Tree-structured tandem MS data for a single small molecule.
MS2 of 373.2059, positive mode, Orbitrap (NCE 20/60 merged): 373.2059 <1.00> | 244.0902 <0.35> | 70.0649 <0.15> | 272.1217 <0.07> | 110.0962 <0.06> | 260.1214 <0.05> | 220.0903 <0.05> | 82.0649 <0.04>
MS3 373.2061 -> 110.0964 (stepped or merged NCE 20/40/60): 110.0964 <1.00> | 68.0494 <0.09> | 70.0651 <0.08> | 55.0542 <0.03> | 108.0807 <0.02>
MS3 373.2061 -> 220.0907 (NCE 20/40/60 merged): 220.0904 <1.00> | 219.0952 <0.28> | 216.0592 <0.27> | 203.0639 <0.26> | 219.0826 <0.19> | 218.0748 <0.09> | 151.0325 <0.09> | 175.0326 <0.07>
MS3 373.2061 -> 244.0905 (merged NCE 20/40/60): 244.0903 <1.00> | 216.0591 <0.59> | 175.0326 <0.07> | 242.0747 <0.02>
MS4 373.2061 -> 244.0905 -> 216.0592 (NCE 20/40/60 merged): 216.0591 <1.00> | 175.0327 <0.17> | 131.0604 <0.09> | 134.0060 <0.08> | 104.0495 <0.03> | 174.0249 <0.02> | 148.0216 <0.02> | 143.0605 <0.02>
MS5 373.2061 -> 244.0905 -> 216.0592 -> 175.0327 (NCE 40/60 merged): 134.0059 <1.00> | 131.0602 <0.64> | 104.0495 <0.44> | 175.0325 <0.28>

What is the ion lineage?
C20H29N4OS+ -(C13H17N3OS)-> C7H12N+
C20H29N4OS+ -(C9H15NO)-> C11H14N3S+
C20H29N4OS+ -(C7H15NO)-> C13H14N3S+ -(C2H4)-> C11H10N3S+ -(C2H3N)-> C9H7N2S+
Adduct	[M+H]+
Formula	C20H28N4OS
Smiles	Cc1nc(NC2CCN(C3CCOCC3)C2)c2c3c(sc2n1)CCCC3
